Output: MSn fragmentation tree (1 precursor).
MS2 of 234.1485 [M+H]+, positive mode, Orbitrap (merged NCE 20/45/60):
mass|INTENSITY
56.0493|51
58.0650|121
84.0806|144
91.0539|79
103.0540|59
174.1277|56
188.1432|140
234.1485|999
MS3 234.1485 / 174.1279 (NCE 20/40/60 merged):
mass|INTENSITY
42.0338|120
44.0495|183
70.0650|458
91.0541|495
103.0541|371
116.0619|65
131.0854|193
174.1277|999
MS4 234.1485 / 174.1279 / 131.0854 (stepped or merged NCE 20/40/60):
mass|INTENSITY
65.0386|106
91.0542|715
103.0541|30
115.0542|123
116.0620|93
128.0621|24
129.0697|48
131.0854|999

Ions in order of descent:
C14H20NO2+, minus C2H4O2 gives C12H16N+, minus C2H5N gives C10H11+
Anyone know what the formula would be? C14H19NO2. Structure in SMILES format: CCN1CCC(C(=O)O)(c2ccccc2)CC1.
